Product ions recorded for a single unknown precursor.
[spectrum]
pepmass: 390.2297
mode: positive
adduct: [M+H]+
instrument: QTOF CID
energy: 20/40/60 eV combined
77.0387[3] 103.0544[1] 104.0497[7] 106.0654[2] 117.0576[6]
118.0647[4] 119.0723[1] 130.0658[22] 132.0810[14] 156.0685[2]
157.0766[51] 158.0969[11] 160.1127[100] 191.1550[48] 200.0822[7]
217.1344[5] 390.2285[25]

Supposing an [M+H]+ ion, M works out to 390.2297 - 1.0073 = 389.2224 Da.
Within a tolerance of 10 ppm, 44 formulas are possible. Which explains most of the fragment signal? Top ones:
C20H28FN5O2 -0.7 ppm, 98%
C21H32N3O2P -2.0 ppm, 98%
C23H27N5O +2.2 ppm, 98%
C22H32ClN3O -2.5 ppm, 98%
Candidate C23H27N5O preferred (+2.2 ppm, RDBE 13); candidates such as C20H28FN5O2 achieve the same coverage only with more heteroatom kinds.
Sub-formulas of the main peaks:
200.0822 C11H10N3O+, loss of C12H18N2
191.1550 C12H19N2+, loss of C11H9N3O
160.1127 C11H14N+, loss of C12H14N4O
158.0969 C11H12N+, loss of C12H16N4O
157.0766 C10H9N2+, loss of C13H19N3O
132.0810 C9H10N+, loss of C14H18N4O
130.0658 C9H8N+, loss of C14H20N4O
117.0576 C8H7N+, loss of C15H21N4O
104.0497 C7H6N+, loss of C16H22N4O
Likely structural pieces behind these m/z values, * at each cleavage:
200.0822 *C(=O)NCc1ccccc1-n1cccn1
191.1550 *N(C)C1CCCN(c2ccccc2)C1
160.1127 *C1CCCN(c2ccccc2)C1
158.0969 *C1CCCN(c2ccccc2)C1
The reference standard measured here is 3-methyl-3-(1-phenylpiperidin-3-yl)-1-{[2-(1H-pyrazol-1-yl)phenyl]methyl}urea, C23H27N5O, CN(C(=O)NCc1ccccc1-n1cccn1)C1CCCN(c2ccccc2)C1.
